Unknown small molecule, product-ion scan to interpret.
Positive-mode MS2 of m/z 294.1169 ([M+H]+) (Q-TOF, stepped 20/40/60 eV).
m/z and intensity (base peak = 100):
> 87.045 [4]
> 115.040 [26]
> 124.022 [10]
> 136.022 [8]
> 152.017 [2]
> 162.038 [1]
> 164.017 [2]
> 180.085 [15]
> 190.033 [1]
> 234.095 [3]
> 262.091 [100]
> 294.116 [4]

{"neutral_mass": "293.1086", "fragments": "262.091 C14H16NO2S+, 234.095 C13H16NOS+, 180.085 C10H14NS+, 136.022 C7H6NS+, 124.022 C6H6NS+, 115.040 C5H7O3+, 87.045 C4H7O2+", "neutral_losses": "CH4O (methanol) to 262.091", "formula": "C15H19NO3S", "rdbe": "7", "smiles": "COC(=O)CCC(=O)N1CC(C)CSc2ccccc21"}
